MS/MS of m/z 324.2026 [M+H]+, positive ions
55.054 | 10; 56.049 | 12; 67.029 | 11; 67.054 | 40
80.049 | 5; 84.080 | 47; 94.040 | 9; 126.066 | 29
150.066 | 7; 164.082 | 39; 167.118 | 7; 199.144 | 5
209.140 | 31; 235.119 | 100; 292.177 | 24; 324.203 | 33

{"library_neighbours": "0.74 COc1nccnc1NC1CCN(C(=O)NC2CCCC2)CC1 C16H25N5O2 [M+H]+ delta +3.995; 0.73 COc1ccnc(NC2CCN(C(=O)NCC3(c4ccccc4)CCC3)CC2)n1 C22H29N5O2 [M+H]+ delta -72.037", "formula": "C15H25N5O3", "fragments": "235.119 C11H15N4O2+; 209.140 C10H17N4O+; 164.082 C8H10N3O+; 84.080 C5H10N+; 67.054 C5H7+", "rdbe": "6", "groups": "methoxy; urea; piperidine", "smiles": "O(C)CCCNC(=O)N1CCC(Nc2nccnc2OC)CC1", "name": "N-(3-METHOXYPROPYL)-4-[(3-METHOXYPYRAZIN-2-YL)AMINO]PIPERIDINE-1-CARBOXAMIDE", "instrument": "Orbitrap ID-X, MSn scans merged into one pseudo-MS2", "collision_energy": "merged NCE 20/30/40/60"}
